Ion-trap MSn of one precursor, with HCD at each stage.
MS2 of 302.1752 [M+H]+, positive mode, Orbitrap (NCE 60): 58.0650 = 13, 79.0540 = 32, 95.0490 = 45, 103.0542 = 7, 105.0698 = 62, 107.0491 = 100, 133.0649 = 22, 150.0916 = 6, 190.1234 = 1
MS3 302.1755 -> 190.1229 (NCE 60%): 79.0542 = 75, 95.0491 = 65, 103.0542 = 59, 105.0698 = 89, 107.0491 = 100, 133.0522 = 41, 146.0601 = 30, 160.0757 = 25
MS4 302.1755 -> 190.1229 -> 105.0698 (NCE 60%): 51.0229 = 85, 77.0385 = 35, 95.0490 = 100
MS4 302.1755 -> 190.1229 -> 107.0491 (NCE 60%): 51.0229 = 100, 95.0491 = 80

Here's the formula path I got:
C18H24NO3+ -(C6H8O2)-> C12H16NO+ -(C4H7NO)-> C8H9+
C18H24NO3+ -(C6H8O2)-> C12H16NO+ -(C5H9N)-> C7H7O+
1. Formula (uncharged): C18H23NO3
2. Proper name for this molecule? isoxsuprine
3. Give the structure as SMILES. CC(COc1ccccc1)NC(C)C(O)c1ccc(O)cc1
